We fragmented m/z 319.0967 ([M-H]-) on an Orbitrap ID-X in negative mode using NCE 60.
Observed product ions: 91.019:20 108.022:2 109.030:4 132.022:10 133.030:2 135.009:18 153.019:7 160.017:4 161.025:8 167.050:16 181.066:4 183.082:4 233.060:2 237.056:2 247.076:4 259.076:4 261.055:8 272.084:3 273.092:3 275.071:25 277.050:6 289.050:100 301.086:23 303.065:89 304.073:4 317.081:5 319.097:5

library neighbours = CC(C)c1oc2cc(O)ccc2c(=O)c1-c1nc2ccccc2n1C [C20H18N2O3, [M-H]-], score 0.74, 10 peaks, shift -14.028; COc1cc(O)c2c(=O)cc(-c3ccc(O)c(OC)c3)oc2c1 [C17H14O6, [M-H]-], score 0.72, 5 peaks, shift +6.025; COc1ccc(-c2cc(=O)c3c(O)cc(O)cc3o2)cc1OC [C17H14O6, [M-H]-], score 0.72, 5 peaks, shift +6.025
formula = C20H16O4
rdbe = 13
class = Pyranoisoflavonoids
np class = Shikimates and Phenylpropanoids > Isoflavonoids > Isoflavones
groups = phenol, benzene ring
smiles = CC1(C)C=Cc2cc(-c3coc4cc(O)ccc4c3=O)ccc2O1
name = Corylin
main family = Fabaceae
